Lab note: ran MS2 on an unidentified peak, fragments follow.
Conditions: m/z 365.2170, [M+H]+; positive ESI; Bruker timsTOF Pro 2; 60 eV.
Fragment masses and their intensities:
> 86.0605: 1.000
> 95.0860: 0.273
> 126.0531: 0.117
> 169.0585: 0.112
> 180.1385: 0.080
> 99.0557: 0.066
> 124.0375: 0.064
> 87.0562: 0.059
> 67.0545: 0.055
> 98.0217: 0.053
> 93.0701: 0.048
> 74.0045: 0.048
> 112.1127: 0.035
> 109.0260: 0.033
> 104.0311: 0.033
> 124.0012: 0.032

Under [M+H]+, neutral M equals 365.2170 - 1.0073 = 364.2097 Da.
Accurate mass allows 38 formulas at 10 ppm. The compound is C16H27F3N4O2 (+3.1 ppm, 4 rings plus double bonds).
Going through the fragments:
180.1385 C11H18NO+, loss of C5H10F3N3O
169.0585 C5H8F3N2O+, loss of C11H20N2O
126.0531 C4H7F3N+, loss of C12H21N3O2
95.0860 C7H11+, loss of C9H17F3N4O2
86.0605 C4H8NO+, loss of C12H20F3N3O
The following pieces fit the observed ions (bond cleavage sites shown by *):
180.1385 *CCN(C(C)=O)C1(C*)CCCCC1
169.0585 *C(=O)NC(CCN)C(F)(F)F
126.0531 *C(CCN)C(F)(F)F
95.0860 *CC1(*)CCCCC1
Result: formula C16H27F3N4O2, SMILES CC(=O)N1CCN(C(=O)NC(CCN)C(F)(F)F)CC12CCCCC2
